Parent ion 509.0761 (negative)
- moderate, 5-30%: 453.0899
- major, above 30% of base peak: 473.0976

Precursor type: [M+Cl]-. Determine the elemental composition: C22H24BrFN4O2. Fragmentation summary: 473.0976 C22H23BrFN4O2-. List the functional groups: methoxy; tertiary amine; aniline nitrogen; benzene ring; piperidine; pyrimidine; aryl fluoride. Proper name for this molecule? Vandetanib. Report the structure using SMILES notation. COc1cc2c(Nc3ccc(Br)cc3F)ncnc2cc1OCC1CCN(C)CC1. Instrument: Orbitrap ID-X. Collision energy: 15% (normalized).
